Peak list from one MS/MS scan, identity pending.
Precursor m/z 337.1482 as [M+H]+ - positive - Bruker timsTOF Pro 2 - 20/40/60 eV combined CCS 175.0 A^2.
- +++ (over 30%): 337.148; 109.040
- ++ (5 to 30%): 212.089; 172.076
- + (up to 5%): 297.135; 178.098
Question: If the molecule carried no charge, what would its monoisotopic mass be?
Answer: 336.1398
Question: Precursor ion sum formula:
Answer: C16H19F2N4O2+
Question: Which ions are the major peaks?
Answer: 297.135 C16H17N4O2+, 212.089 C11H12F2NO+, 172.076 C11H10NO+
Question: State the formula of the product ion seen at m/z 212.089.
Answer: C11H12F2NO+
Question: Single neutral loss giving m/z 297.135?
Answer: F2H2
Question: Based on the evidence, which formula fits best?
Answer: C16H18F2N4O2
Question: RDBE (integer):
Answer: 9
Question: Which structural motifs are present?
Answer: amide, aniline nitrogen, benzene ring, pyrrolidine, pyrazole
Question: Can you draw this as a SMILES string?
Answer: Cn1cc(C(=O)NC2CCN(c3ccccc3OC(F)F)C2)cn1
